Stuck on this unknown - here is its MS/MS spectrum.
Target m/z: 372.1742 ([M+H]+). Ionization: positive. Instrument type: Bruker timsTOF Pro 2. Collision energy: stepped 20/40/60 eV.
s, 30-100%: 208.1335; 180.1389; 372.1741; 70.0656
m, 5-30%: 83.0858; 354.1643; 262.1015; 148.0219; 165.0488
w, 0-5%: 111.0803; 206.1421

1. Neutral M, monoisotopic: 371.1667
2. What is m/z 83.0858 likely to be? C6H11+
3. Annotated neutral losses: H2O (water) to 354.1643
4. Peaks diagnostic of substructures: 70.0656 = pyrrolinium (proline/pyrrolidine immonium)
5. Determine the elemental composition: C20H25N3O2S
6. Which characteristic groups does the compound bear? amide, benzene ring, pyrrolidine, thiazole
7. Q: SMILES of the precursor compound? O=C(NCc1nc2ccccc2s1)C1CCCN1C(=O)C1CCCCC1
